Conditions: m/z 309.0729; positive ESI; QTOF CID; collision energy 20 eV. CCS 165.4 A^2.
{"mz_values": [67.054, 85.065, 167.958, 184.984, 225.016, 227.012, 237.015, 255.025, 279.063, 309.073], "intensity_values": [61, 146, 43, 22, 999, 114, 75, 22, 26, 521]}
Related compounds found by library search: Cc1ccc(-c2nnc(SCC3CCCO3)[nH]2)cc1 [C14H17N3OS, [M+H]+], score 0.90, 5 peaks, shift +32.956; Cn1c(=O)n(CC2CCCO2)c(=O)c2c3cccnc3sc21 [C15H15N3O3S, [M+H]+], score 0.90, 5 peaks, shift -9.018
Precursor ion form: [M+H]+
Proposed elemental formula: C14H16N2O2S2
Which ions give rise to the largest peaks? 237.015 C10H9N2OS2+; 225.016 C9H9N2OS2+; 167.958 C6H2NOS2+; 85.065 C5H9O+; 67.054 C5H7+
Enter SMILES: C1COCCC1Sc1nc2ccsc2c(=O)n1CC=C
Chemical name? 2-(oxan-4-ylsulfanyl)-3-(prop-2-en-1-yl)-3H,4H-thieno[3,2-d]pyrimidin-4-one
